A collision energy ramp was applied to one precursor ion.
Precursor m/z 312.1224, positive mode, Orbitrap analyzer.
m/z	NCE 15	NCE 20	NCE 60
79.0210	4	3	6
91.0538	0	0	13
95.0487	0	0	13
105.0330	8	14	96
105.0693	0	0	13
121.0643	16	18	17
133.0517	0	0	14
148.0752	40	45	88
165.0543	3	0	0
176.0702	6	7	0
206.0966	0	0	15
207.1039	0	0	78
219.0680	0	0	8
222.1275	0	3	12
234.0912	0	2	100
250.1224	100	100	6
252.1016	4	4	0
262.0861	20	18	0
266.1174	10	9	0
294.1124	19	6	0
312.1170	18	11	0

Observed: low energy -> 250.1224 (C17H16NO+) base peak; high energy -> 234.0912 (C16H12NO+) base peak.
adduct	[M+H]+
formula	C18H17NO4
smiles	c1cccc2c1C(C(O)(C(=O)OC)c1ccccc1)C(=O)N2C
